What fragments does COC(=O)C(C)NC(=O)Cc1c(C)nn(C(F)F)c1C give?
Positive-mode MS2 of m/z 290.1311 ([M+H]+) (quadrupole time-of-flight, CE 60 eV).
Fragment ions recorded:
Ion m/z | INTENSITY [%] | Annotation
68.0500 | 9 | C4H6N+
92.0500 | 2 | C6H6N+
94.0657 | 3 | C6H8N+
98.0407 | 4 | 
104.0312 | 3 | 
108.0686 | 2 | C6H8N2+
109.0768 | 100 | 
112.0565 | 2 | 
118.0474 | 2 | 
119.0589 | 3 | C7H7N2+
139.0670 | 3 | C7H8FN2+
159.0736 | 10 | C7H9F2N2+
